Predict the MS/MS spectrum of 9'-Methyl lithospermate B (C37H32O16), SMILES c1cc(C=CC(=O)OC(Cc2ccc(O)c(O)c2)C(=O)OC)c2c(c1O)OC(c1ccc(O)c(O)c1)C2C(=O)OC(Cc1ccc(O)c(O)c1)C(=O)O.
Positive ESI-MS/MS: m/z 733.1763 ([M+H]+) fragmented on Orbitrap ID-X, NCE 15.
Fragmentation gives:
#m/z (Th),relative abundance
135.0439,0.05
153.0548,0.06
181.0497,0.06
195.0654,1.00
213.0760,0.03
295.0611,0.35
297.0779,0.03
323.0558,0.84
341.0666,0.07
425.0885,0.04
507.1287,0.16
535.1241,0.54
